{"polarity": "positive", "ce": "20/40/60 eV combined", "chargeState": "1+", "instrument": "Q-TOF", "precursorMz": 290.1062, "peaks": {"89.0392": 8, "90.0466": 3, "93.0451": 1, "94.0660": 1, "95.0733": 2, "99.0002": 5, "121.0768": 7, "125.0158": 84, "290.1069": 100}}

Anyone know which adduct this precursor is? [M+H]+
Neutral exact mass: 289.0982
Molecular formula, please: C15H16ClN3O
Structure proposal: O=C(NCc1ccc(Cl)cc1)C1CCCc2[nH]ncc21
